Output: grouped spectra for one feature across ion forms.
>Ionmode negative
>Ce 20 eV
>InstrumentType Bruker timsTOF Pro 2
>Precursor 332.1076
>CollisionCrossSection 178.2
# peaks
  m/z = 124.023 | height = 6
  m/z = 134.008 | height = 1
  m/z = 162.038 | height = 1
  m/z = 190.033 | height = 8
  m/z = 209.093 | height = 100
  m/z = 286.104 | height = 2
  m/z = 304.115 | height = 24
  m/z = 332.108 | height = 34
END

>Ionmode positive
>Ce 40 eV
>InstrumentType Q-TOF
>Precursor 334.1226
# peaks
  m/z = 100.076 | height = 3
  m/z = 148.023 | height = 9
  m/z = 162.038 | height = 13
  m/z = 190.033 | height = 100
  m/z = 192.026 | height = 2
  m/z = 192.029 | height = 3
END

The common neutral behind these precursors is 333.1149 from 332.1076 as [M-H]-, 333.1153 from 334.1226 as [M+H]+.
Formula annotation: C16H19N3O3S. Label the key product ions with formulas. from the [M+H]+ precursor, 190.033 C10H8NOS+; 162.038 C9H8NS+; 148.023 C8H6NS+; 100.076 C5H10NO+. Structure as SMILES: O=C(NCC(C)(C)C(N)=O)C12CCC(=O)N1c1ccccc1S2.
